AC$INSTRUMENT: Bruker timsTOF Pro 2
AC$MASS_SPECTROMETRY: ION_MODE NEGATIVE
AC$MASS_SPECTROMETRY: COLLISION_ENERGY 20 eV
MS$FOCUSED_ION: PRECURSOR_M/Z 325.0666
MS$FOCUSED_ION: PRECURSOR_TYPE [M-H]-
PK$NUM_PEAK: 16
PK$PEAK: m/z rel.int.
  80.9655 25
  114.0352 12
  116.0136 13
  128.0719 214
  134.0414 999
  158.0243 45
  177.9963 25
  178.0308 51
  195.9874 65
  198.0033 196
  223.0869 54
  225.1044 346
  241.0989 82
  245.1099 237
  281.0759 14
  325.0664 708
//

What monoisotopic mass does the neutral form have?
326.0737
Exercise: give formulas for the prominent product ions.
198.0033 C8H5FNO2S-; 195.9874 C8H3FNO2S-; 134.0414 C8H5FN-; 128.0719 C6H10NO2-
Neutral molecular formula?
C14H15FN2O4S
Can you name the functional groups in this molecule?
carboxylic acid, nitrile, sulfonamide, benzene ring, pyrrolidine, aryl fluoride
Top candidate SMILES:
c1(F)ccc(C#N)cc1CS(=O)(=O)N1C(C)CCC1C(=O)O
